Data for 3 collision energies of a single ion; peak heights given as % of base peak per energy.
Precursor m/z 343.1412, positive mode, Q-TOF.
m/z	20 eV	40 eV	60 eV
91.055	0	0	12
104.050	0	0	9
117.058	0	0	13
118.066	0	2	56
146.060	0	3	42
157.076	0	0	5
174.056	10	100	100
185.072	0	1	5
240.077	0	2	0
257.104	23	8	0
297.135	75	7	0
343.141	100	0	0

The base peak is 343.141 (C17H19N4O4+) when the collision energy is low and 174.056 (C10H8NO2+) when it is high.
adduct: [M+H]+
fragments: 297.135 C16H17N4O2+; 257.104 C13H13N4O2+; 174.056 C10H8NO2+; 146.060 C9H8NO+; 118.066 C8H8N+; 117.058 C8H7N+; 91.055 C7H7+
formula: C17H18N4O4
smiles: CC(C)(C(=O)O)n1cc(NC(=O)c2ccc3c(c2)CCC(=O)N3)cn1
name: 2-methyl-2-[4-(2-oxo-1,2,3,4-tetrahydroquinoline-6-amido)-1H-pyrazol-1-yl]propanoic acid
